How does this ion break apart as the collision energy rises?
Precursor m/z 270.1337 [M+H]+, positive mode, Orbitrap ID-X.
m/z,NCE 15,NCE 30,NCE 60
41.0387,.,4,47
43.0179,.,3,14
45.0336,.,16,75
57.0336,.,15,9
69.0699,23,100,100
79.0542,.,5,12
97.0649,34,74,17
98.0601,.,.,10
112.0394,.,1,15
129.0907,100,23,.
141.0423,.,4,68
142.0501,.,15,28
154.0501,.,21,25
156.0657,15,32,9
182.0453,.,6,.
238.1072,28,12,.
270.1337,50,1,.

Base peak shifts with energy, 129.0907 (C7H13O2+) first, then 69.0699 (C5H9+) at the top of the ramp.
Give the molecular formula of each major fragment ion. 238.1072 C12H16NO4+, 156.0657 C7H10NO3+, 154.0501 C7H8NO3+, 142.0501 C6H8NO3+, 141.0423 C6H7NO3+, 129.0907 C7H13O2+, 112.0394 C5H6NO2+, 97.0649 C6H9O+. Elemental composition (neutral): C13H19NO5. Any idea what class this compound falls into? Pyridines and derivatives / Hydropyridines. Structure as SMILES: c12cc(C)[nH]c(=O)c1OC(C(O)(CC(C)C)OC)O2.
